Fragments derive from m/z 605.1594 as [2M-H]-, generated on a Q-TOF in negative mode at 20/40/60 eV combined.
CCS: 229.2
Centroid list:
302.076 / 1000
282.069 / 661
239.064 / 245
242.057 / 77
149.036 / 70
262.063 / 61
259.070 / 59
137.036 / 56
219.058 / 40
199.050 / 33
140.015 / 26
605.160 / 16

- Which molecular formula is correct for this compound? C12H12F3N3O3
- Peak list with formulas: 302.076 C12H11F3N3O3-, 282.069 C12H10F2N3O3-, 239.064 C11H9F2N2O2-
- Enter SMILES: NC(=O)C1CN(C(=O)c2ccc(O)nc2)CC1C(F)(F)F
